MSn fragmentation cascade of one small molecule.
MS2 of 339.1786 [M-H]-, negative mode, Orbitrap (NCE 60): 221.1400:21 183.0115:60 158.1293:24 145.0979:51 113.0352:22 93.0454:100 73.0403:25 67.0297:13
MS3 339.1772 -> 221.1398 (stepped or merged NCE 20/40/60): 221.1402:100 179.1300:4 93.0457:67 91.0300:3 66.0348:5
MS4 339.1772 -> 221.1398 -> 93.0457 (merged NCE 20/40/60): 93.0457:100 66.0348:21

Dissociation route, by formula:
C14H23N6O4- -(C3H6N2O3)-> C11H17N4O- -(C6H12N2O)-> C5H5N2-
Formula: C14H24N6O4
Class: Organic acids and derivatives > Carboxylic acids and derivatives > Amino acids, peptides, and analogues
Smiles: NCCCCC(NC(=O)C(Cc1cnc[nH]1)NC(=O)CN)C(=O)O
Name: Glycylhistidyllysine
